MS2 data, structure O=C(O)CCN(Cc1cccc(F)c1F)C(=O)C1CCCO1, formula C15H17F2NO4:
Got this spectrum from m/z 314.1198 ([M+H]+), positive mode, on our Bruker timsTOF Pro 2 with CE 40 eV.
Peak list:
127.0359   100 (C7H5F2+) / 71.0492   24 (C4H7O+) / 156.0622   23 (C8H8F2N+) / 101.0201   2
